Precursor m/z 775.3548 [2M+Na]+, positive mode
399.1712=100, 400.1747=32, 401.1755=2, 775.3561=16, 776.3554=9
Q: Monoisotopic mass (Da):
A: 376.1823
Q: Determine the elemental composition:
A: C18H22F2N6O
Q: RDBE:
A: 10
Q: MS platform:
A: Bruker timsTOF Pro 2
Q: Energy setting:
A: 20 eV
Q: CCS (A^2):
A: 272.9
